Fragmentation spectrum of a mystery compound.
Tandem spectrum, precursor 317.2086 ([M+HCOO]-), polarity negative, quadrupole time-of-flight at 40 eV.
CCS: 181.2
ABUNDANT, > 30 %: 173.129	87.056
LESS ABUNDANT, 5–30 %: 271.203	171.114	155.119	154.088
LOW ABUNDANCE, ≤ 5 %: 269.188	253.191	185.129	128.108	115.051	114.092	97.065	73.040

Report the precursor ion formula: C15H29N2O5-
What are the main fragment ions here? 173.129 C8H17N2O2-, 171.114 C8H15N2O2-, 87.056 C3H7N2O-
What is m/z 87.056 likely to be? C3H7N2O-
The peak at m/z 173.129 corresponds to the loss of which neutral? C7H12O3
What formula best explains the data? C14H28N2O3
Which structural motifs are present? amide, alcohol
Compound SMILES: CC(C)CCC(=O)NCC(=O)NCC(O)C(C)(C)C
